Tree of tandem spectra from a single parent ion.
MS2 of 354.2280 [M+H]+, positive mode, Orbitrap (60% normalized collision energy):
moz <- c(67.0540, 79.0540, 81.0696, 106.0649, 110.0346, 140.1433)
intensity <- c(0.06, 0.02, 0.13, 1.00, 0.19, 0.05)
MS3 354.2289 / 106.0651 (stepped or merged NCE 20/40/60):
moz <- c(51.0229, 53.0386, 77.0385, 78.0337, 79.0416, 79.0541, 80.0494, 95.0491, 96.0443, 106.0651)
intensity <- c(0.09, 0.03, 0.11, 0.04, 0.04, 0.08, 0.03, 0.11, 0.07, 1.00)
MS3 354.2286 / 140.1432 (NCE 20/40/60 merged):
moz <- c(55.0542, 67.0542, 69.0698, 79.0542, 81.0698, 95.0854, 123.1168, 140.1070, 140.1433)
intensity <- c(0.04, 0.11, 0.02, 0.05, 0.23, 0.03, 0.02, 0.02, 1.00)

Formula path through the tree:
C20H28N5O+, minus C13H20N4O gives C7H8N+
C20H28N5O+, minus C11H10N4O gives C9H18N+
- Formula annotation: C20H27N5O
- Top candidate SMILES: CC1CCN(C(=O)Nc2ccn(CCc3ccncc3)n2)CC12CCC2
